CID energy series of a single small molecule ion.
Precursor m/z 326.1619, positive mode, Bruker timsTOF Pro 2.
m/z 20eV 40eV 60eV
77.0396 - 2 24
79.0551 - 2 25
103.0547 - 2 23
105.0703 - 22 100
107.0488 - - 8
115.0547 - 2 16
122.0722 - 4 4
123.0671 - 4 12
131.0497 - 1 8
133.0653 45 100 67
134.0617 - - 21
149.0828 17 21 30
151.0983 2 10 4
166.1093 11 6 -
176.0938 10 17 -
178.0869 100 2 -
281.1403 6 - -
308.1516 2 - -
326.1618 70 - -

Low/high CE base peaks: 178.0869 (C10H12NO2+) / 105.0703 (C8H9+).
{"adduct": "[M+H]+", "formula": "C17H19N5O2", "smiles": "CCc1nn(C)c2n[nH]c(NC(=O)C3CCc4cccc(O)c43)c12"}
